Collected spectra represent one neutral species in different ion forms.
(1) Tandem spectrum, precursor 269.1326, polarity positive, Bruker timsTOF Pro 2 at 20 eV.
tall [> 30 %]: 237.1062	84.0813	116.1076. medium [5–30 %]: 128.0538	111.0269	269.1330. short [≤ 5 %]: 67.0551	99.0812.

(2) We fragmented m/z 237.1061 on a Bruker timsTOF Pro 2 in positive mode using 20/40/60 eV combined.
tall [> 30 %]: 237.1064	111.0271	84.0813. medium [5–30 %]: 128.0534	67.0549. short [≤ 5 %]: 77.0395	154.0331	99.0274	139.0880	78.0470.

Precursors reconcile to 268.1253 from 269.1326 as [M+H]+, 268.1250 from 237.1061 as [M+H-CH3OH]+.
- Suggest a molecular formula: C13H20N2O2S
- Fragmentation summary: from the [M+H-CH3OH]+ precursor, 154.0331 C7H8NOS+, 128.0534 C6H10NS+, 111.0271 C6H7S+, 84.0813 C5H10N+, 67.0549 C5H7+
- SMILES: COC1(CNC(=O)NCCc2ccsc2)CCC1
